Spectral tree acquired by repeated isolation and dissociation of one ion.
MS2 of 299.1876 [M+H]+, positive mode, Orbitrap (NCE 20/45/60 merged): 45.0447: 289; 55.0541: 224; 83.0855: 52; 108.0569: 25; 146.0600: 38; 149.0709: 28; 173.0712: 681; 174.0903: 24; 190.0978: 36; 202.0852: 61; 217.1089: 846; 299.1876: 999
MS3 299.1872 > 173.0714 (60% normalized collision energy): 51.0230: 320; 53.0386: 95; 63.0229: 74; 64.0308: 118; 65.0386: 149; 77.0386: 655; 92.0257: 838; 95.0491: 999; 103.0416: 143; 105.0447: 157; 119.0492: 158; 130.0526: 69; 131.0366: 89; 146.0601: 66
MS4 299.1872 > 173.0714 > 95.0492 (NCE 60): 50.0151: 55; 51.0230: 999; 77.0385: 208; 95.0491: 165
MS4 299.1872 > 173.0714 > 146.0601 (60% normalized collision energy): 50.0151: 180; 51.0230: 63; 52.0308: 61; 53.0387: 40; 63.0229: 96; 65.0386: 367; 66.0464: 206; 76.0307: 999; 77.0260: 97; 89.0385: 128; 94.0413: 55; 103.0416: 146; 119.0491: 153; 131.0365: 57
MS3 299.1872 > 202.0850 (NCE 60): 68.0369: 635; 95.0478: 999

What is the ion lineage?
C17H23N4O+ -(C7H13)-> C10H10N4O+
{"formula": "C17H22N4O", "smiles": "COc1ccc(Nc2cc(NC3CCCCC3)ncn2)cc1", "name": "VUT-MK142"}
